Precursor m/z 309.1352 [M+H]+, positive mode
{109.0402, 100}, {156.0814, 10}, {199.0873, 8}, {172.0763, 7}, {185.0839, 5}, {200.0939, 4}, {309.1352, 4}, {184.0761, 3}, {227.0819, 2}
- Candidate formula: C17H16N4O2
- Precursor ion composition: C17H17N4O2+
- Substructures: amide; benzene ring; pyridine; pyrazole
- Identified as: 1-methyl-N-[(2-phenoxypyridin-4-yl)methyl]-1H-pyrazole-4-carboxamide
- Elucidated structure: Cn1cc(C(=O)NCc2ccnc(Oc3ccccc3)c2)cn1
- MS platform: Bruker timsTOF Pro 2
- Collision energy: 40 eV
- CCS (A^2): 174.6
